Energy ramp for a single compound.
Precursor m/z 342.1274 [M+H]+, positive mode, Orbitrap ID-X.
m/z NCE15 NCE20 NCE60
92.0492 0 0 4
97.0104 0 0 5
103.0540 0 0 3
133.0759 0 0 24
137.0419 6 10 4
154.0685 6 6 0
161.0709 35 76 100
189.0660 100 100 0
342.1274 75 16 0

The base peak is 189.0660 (C10H9N2O2+) when the collision energy is low and 161.0709 (C9H9N2O+) when it is high.
Question: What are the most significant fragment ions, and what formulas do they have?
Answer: 189.0660 C10H9N2O2+; 161.0709 C9H9N2O+; 133.0759 C8H9N2+
Question: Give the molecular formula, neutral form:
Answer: C18H19N3O2S
Question: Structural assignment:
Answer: Cn1c(=O)n(CC(=O)N2CCCC2c2ccsc2)c2ccccc21
